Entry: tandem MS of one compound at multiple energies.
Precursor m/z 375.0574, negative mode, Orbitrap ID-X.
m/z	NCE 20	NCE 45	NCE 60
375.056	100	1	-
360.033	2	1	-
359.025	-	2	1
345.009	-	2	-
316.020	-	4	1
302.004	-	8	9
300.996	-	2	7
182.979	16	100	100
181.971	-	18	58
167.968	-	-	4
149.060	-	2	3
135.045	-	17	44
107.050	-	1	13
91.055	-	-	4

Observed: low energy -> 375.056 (C18H16ClN2O3S-) base peak; high energy -> 182.979 (C7H4ClN2S-) base peak.
ADDUCT: [M-H]-
FRAGMENTS: 182.979 C7H4ClN2S-; 181.971 C7H3ClN2S-; 135.045 C8H7O2-; 107.050 C7H7O-
FORMULA: C18H17ClN2O3S
CLASS: Benzenoids > Benzene and substituted derivatives > Methoxybenzenes
SMILES: COc1ccc(CCC(=O)Nc2nc3ccc(Cl)cc3s2)cc1OC
